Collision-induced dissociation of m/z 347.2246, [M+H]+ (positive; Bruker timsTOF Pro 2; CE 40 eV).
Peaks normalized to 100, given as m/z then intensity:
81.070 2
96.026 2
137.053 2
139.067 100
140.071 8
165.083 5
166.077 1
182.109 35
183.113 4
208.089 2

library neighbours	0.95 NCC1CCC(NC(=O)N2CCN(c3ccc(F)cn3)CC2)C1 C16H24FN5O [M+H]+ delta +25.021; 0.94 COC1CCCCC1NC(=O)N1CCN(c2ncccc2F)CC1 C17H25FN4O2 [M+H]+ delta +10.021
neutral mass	346.2169
candidate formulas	C19H27FN4O (+1.3 ppm), C18H34O4S (-1.3 ppm), C22H26N4 (+4.6 ppm), C11H28F2N6O4 (+9.6 ppm); 23 CHNOPSFCl formulas within 10 ppm
formula	C19H27FN4O
fragments	182.109 C9H13FN3+, 165.083 C9H10FN2+, 139.067 C7H8FN2+
smiles	O=C(NC1CCCC(C2CC2)C1)N1CCN(c2ccc(F)cn2)CC1
